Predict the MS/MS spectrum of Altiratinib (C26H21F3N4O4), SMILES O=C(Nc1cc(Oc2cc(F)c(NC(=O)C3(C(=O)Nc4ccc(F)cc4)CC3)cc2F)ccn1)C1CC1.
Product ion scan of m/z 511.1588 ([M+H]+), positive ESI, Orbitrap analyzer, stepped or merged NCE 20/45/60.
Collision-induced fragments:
TALL (above 30% of base peak): 188.0509,206.0615,238.0791,264.0584,306.1052,332.0844,511.1587 | MEDIUM (5-30%): 69.0334
